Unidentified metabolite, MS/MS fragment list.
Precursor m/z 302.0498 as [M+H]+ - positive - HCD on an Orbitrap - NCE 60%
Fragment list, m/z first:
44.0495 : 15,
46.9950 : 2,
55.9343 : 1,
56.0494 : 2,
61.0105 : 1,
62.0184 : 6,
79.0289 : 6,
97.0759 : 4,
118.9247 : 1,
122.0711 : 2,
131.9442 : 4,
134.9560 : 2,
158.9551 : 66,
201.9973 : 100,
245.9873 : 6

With [M+H]+ as the ion type, we get M = 302.0498 - 1.0073 = 301.0425.
Elemental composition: C11H16BrN3O2, -0.2 ppm, RDBE 5.
Annotated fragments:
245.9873 C7H9BrN3O2+, loss of butene (C4H8)
201.9973 C6H9BrN3+, loss of C5H8O2 (Boc group as isobutene + CO2)
158.9551 C4H4BrN2+, loss of C7H13NO2
79.0289 C4H3N2+, loss of C7H14BrNO2
44.0495 C2H6N+, loss of C9H11BrN2O2
Here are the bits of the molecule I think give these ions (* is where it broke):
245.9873 *OC(=O)N1CCn2cnc(Br)c2C1
201.9973 *N1CCn2cnc(Br)c2C1
All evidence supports C11H16BrN3O2 with the connectivity CC(C)(C)OC(=O)N1CCn2cnc(Br)c2C1.
